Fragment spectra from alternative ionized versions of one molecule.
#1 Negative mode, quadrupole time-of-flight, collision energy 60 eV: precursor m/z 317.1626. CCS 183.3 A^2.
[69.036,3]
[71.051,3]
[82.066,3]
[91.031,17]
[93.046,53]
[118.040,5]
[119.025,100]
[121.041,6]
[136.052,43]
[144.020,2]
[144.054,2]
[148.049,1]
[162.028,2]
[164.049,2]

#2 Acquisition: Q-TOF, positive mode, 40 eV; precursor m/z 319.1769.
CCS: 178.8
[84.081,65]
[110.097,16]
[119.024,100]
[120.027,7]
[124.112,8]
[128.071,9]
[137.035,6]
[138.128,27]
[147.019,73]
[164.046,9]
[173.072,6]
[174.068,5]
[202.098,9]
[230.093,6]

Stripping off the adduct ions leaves 318.1699 from 317.1626 as [M-H]-; 318.1696 from 319.1769 as [M+H]+.
Write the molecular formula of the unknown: C16H22N4O3
Determine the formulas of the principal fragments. from the [M+H]+ precursor, 147.019 C7H3N2O2+; 138.128 C9H16N+; 119.024 C6H3N2O+; 110.097 C7H12N+; 84.081 C5H10N+
Annotated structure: O=C(N)c1ccc(NC(=O)N2CCCC(OCC3CC3)C2)cn1
